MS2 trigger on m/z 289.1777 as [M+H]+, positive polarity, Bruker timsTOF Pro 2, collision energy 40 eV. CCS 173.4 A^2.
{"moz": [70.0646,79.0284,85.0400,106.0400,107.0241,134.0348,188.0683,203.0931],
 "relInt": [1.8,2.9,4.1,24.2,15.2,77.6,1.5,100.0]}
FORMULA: C14H20N6O
SMILES: CC(C)c1nnc2ccc(NC(=O)N3CCC(N)C3)cn12
